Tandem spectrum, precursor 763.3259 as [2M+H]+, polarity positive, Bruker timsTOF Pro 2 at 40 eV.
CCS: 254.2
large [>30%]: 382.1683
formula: C20H20FN5O2
